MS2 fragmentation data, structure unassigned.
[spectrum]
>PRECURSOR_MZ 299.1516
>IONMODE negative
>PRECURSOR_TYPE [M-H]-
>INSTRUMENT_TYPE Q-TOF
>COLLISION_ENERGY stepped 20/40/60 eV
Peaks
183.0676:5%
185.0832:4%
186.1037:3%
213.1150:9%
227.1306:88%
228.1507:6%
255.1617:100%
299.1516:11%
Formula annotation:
C16H20N4O2
Tentative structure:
CC(C)c1nc(C=Cc2cnn(C(C)C)c2)ncc1C(=O)O
